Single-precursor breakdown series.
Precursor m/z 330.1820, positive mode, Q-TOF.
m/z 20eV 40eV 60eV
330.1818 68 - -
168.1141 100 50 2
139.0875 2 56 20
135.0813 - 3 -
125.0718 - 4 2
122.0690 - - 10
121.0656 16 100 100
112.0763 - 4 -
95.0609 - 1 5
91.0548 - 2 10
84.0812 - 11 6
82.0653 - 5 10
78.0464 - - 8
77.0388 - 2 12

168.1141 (C8H14N3O+) is most intense at low collision energy but is overtaken by 121.0656 (C8H9O+) at high collision energy.
adduct	[M+H]+
formula	C18H23N3O3
smiles	COc1ccc(CCC(=O)N2CCCC(c3nc(C)no3)C2)cc1
